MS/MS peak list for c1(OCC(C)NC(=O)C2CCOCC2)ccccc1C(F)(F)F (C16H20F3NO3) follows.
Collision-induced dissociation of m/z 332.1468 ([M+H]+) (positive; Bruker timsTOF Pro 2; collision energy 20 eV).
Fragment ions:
+++ [30-100%]: 170.1183	180.0827	220.0950	332.1474
++ [5-30%]: 85.0651	113.0602	312.1410
CCS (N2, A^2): 169.8
